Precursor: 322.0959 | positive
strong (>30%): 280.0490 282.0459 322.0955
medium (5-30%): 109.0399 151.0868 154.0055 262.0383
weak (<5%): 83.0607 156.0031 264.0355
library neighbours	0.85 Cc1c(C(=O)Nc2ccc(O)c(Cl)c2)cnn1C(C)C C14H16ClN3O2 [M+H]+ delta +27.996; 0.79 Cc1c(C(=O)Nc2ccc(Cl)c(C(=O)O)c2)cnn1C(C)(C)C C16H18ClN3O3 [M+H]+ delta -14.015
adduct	[M+H]+
formula	C15H16ClN3O3
neutral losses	C3H6 (propene) to 280.0490
smiles	Cc1c(C(=O)Nc2ccc(C(=O)O)c(Cl)c2)cnn1C(C)C
instrument	Bruker timsTOF Pro 2
collision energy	20 eV
ccs	180.9
